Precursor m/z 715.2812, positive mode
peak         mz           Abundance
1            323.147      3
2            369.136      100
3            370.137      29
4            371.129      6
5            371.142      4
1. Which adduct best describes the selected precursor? [2M+Na]+
2. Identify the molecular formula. C17H22N4O2S
3. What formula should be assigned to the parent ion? C34H44N8NaO4S2+
4. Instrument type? Bruker timsTOF Pro 2
5. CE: 60 eV
6. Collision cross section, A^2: 263.6
